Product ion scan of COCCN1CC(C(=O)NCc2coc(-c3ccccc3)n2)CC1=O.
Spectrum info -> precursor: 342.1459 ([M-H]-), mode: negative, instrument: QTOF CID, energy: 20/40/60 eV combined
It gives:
[98.0247,15%] [121.0299,7%] [173.0714,16%] [186.0770,3%] [255.0786,91%] [342.1457,100%]
